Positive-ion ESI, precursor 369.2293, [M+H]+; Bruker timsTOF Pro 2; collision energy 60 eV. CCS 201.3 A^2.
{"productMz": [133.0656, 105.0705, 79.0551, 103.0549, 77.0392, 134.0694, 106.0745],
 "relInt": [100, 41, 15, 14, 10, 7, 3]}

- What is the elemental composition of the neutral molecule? C21H28N4O2
- Formula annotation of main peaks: 133.0656 C9H9O+; 105.0705 C8H9+; 103.0549 C8H7+; 79.0551 C6H7+; 77.0392 C6H5+
- Marker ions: 77.0392 = phenyl
- Give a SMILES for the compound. CCc1ccc(C(=O)N2CCN(Cc3nc(C4CCCC4)no3)CC2)cc1
